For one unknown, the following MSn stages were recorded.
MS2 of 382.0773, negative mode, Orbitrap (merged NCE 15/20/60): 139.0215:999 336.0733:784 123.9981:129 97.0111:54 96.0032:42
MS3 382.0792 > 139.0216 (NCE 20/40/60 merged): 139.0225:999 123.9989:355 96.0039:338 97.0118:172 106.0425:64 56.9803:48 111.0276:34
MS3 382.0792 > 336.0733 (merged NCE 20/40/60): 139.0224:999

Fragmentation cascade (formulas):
C17H20NO5S2- -(C10H13NO4S)-> C7H7OS-
C17H20NO5S2- -(CH2O2)-> C16H18NO3S2-
Question: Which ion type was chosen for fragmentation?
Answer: [M+HCOO]-
Question: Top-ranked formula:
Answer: C16H19NO3S2
Question: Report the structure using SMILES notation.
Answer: CC(=O)c1ccc(CCNS(=O)(=O)Cc2cccc(C)c2)s1
